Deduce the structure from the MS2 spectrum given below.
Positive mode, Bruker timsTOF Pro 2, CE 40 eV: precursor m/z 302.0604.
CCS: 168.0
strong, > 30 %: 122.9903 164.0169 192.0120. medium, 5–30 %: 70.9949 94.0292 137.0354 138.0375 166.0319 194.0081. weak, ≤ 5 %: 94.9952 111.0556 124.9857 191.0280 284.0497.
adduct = [M+H]+
formula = C14H11N3O3S
smiles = Cc1sc(-c2ccco2)nc1C(=O)Nc1ncccc1O
